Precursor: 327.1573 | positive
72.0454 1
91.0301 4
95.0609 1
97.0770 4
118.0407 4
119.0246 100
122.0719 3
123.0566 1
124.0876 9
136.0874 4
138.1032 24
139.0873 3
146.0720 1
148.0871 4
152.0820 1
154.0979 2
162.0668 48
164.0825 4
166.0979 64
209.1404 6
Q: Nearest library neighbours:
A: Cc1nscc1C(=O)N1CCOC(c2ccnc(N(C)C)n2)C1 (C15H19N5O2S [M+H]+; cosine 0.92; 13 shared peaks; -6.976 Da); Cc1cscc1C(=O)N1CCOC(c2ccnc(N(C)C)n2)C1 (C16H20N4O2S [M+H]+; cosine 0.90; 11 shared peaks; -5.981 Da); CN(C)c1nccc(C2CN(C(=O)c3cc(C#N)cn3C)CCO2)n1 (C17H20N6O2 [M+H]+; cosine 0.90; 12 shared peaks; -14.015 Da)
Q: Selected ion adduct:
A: [M+H]+
Q: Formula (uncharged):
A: C16H18N6O2
Q: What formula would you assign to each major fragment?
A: 209.1404 C10H17N4O+, 166.0979 C8H12N3O+, 164.0825 C8H10N3O+, 162.0668 C8H8N3O+, 138.1032 C7H12N3+, 124.0876 C6H10N3+, 119.0246 C6H3N2O+, 91.0301 C5H3N2+
Q: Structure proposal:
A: CN(C)c1nccc(C2CN(C(=O)c3c[nH]c(C#N)c3)CCO2)n1
Q: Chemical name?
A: 4-{2-[2-(dimethylamino)pyrimidin-4-yl]morpholine-4-carbonyl}-1H-pyrrole-2-carbonitrile
Q: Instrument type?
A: Bruker timsTOF Pro 2
Q: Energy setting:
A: 40 eV
Q: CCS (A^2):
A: 184.7
